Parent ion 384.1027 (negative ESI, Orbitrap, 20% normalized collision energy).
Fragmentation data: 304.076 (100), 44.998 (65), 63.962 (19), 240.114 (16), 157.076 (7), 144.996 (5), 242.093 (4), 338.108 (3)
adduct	[M-H]-
candidate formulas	C19H19N3O4S (+0.9 ppm), C19H17ClFN5O (-1.5 ppm), C20H15N7S (-2.6 ppm); 68 CHNOPSFCl formulas within 5 ppm
formula	C19H19N3O4S
fragments	304.076 C14H14N3O3S-; 240.114 C14H14N3O-; 157.076 C10H9N2-; 144.996 C5H5O3S-; 63.962 O2S-
groups	amide; sulfone; benzene ring; furan; pyrazole
smiles	Cn1nc(-c2ccccc2)cc1C(=O)N1CC(S(=O)(=O)Cc2ccco2)C1
